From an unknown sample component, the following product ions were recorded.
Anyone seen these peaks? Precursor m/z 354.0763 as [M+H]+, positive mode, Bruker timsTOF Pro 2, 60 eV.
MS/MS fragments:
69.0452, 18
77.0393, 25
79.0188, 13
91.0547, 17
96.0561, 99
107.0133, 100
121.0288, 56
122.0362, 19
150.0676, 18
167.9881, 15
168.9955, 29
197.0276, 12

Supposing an [M+H]+ ion, M works out to 354.0763 - 1.0073 = 353.0690 Da.
Even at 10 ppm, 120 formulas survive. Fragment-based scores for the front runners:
C15H11N7O2S -1.3 ppm, 100%
C9H10F3N7O5 -1.5 ppm, 100%
C14H15N3O6S +2.5 ppm, 100%
Coverage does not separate C14H15N3O6S from C15H11N7O2S; the formula is C14H15N3O6S (+2.5 ppm, RDBE 9).
Assign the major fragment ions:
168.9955 C7H5O3S+, loss of C7H11N3O3
122.0362 C5H4N3O+, loss of C9H12O5S
121.0288 C7H5O2+, loss of C7H11N3O4S
107.0133 C6H3O2+, loss of C8H13N3O4S
96.0561 C4H6N3+, loss of C10H10O6S
77.0393 C6H5+, loss of C8H11N3O6S; phenyl
69.0452 C3H5N2+, loss of C11H11NO6S
Our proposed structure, Cn1ncc(NS(=O)(=O)c2ccc3c(c2)OCCCO3)c1C(=O)O, matches the formula C14H15N3O6S.
